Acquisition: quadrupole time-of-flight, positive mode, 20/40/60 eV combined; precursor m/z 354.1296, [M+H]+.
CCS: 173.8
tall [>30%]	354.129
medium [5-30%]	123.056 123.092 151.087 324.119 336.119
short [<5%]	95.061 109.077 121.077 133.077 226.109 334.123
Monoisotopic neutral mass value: 353.1212
Best-matching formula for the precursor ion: C14H15F3N7O+
From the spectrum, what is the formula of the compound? C14H14F3N7O
Present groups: aniline nitrogen; imidazole; trifluoromethyl
Proposed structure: Cn1ccnc1C1OCCC1Nc1ccc2nnc(C(F)(F)F)n2n1
